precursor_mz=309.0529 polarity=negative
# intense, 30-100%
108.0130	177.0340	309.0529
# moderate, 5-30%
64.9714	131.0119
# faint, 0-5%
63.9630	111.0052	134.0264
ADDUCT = [M-H]-
FORMULA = C11H13F3N2O3S
SMILES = CCNS(=O)(=O)CCNC(=O)c1ccc(F)c(F)c1F
INSTRUMENT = Bruker timsTOF Pro 2
COLLISION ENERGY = 20 eV
CCS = 160.7
